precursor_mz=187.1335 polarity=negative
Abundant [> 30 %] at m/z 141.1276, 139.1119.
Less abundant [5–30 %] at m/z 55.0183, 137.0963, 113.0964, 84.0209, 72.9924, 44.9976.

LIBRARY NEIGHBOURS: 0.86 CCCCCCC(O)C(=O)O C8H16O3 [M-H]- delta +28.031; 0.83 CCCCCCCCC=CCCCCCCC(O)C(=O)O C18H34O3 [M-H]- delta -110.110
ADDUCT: [M-H]-
FORMULA: C10H20O3
PRECURSOR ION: C10H19O3-
FRAGMENTS: 141.1276 C9H17O-, 139.1119 C9H15O-, 137.0963 C9H13O-, 113.0964 C7H13O-, 55.0183 C3H3O-
CLASS: Organic acids and derivatives / Hydroxy acids and derivatives
SMILES: CCCCCCCCC(O)C(=O)O
NAME: hydroxydecanoic acid
INSTRUMENT: Orbitrap ID-X
COLLISION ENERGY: 60% (normalized)
